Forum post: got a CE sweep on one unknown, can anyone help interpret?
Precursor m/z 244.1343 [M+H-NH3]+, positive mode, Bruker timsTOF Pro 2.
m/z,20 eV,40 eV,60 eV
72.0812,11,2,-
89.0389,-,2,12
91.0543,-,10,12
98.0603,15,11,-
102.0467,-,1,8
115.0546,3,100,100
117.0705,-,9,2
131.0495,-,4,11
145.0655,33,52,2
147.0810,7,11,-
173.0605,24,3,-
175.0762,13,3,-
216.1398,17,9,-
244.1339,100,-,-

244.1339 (C15H18NO2+) rules the low-energy spectrum, and 115.0546 (C9H7+) rules the high-energy one.
Formula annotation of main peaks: 216.1398 C14H18NO+, 175.0762 C11H11O2+, 173.0605 C11H9O2+, 147.0810 C10H11O+, 145.0655 C10H9O+, 131.0495 C9H7O+, 115.0546 C9H7+, 98.0603 C5H8NO+. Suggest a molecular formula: C15H20N2O2. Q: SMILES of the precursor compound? COc1cccc2c1CCC2(N)C(=O)N1CCCC1.
